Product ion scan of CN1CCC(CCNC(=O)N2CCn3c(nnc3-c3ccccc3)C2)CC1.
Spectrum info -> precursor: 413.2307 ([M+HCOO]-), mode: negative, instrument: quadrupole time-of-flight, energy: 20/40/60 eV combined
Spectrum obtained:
LARGE [above 30% of base peak]: 199.0993 [C11H11N4-] 367.2242 [C20H27N6O-] | MEDIUM [5-30%]: 157.0646 158.0737 [C9H8N3-] | SMALL [below 5%]: 172.0895 [C10H10N3-]
Ion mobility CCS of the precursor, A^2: 200.9
